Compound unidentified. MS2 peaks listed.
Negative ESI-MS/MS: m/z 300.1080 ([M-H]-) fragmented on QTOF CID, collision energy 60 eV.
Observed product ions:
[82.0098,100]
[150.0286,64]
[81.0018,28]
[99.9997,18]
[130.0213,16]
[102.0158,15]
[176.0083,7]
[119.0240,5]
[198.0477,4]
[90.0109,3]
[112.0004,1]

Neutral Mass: 301.1150
Precursor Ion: C12H13F3N5O-
Fragments: 176.0083 C5HF3N3O-, 150.0286 C4H3F3N3-, 130.0213 C4H2F2N3-, 102.0158 C4H2F2N-, 99.9997 C4F2N-
Formula: C12H14F3N5O
Rdbe: 7
Groups: amide; pyrazole; trifluoromethyl
Smiles: Cc1nn(C)c(C)c1CC(=O)Nc1cc(C(F)(F)F)n[nH]1
